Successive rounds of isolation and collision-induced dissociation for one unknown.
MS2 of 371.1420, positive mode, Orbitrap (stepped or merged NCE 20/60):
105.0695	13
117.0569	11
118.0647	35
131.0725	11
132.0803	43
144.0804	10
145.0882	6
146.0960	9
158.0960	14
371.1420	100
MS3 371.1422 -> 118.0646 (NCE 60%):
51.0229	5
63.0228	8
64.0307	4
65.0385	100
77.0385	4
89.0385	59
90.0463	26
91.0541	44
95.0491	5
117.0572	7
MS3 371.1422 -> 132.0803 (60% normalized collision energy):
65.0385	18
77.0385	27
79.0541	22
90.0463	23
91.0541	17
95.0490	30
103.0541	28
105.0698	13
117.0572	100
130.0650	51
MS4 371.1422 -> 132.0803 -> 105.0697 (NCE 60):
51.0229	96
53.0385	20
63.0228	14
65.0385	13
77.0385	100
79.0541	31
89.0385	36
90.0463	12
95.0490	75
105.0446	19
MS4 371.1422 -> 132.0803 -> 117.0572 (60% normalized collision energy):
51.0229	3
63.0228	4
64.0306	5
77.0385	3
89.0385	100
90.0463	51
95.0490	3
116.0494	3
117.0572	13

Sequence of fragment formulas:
C20H23N2O3S+ -(C12H15NO3S)-> C8H8N+
C20H23N2O3S+ -(C11H13NO3S)-> C9H10N+ -(CHN)-> C8H9+
C20H23N2O3S+ -(C11H13NO3S)-> C9H10N+ -(CH3)-> C8H7N+
{"adduct": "[M+H]+", "formula": "C20H22N2O3S", "smiles": "Cc1ccc(N2C(=O)N(c3cccc(C)c3C)C3CS(=O)(=O)CC32)cc1"}
